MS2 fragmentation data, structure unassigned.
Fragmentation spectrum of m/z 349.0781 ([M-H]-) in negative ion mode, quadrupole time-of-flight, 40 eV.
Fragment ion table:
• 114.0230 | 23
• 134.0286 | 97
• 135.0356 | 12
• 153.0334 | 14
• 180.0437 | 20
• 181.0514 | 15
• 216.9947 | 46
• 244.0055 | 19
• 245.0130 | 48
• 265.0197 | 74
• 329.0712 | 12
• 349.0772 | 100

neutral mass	350.0849
formula	C15H15FN4O3S
rdbe	10
smiles	N#Cc1ccc(F)c(NS(=O)(=O)c2cnn(C3CCOCC3)c2)c1
